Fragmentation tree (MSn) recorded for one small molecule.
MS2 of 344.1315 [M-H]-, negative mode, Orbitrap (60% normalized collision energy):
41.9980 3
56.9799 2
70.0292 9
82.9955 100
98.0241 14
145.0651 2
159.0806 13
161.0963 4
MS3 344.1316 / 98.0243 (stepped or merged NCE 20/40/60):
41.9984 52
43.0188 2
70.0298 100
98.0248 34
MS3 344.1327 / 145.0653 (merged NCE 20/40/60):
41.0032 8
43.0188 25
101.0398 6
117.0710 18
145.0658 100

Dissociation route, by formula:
C19H22NO3S-, minus C15H18OS gives C4H4NO2-
C19H22NO3S-, minus C9H13NO2S gives C10H9O-
Empirical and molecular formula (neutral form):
C19H23NO3S
Assigned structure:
CC(O)(CNC(=O)C1(c2ccccc2)CCOCC1)c1cccs1
